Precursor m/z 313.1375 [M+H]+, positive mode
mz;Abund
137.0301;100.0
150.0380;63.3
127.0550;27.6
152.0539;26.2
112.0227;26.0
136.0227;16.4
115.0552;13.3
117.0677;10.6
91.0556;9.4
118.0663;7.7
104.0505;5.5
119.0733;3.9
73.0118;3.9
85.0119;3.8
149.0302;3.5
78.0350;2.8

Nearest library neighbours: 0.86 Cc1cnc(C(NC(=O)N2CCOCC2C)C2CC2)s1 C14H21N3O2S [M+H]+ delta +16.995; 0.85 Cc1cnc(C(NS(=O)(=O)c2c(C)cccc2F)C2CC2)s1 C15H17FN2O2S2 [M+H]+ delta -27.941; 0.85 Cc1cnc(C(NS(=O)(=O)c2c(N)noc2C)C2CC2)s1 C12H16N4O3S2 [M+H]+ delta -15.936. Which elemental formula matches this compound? C18H20N2OS. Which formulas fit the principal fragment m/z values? 152.0539 C8H10NS+; 150.0380 C8H8NS+; 137.0301 C7H7NS+; 136.0227 C7H6NS+; 127.0550 C10H7+; 115.0552 C9H7+; 112.0227 C5H6NS+; 91.0556 C7H7+. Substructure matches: amide, benzene ring, thiazole. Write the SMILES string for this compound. C1CC1C(NC(=O)C1CC1c1ccccc1)c1ncc(C)s1. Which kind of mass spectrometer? Bruker timsTOF Pro 2. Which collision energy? 60 eV. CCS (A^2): 180.8.
